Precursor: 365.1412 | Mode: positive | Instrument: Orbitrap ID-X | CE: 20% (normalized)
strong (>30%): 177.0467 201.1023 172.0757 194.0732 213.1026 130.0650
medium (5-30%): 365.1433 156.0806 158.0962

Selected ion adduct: [M+H-H2O]+. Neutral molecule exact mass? 382.1448. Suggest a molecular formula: C22H23ClN2O2. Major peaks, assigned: 201.1023 C12H13N2O+, 177.0467 C11H10Cl+, 172.0757 C11H10NO+. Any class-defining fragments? 130.0650 = indolylmethyl (quinolinium). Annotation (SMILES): c12ccccc1[nH]cc2CCC(=O)N1CCC(O)(c2ccc(Cl)cc2)CC1.
